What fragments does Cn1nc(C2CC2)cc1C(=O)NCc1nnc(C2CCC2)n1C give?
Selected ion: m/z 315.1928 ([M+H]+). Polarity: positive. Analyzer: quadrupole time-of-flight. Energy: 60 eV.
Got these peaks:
149.0716 100 C8H9N2O+
122.0719 57 C6H8N3+
80.0504 35
110.0718 33 C5H8N3+
165.0781 15 C7H9N4O+
81.0474 14
68.0504 13
94.0657 12
95.0624 5 C5H7N2+
121.0767 3 C7H9N2+
69.0457 3
105.0453 2 C6H5N2+
Collision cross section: 186.3
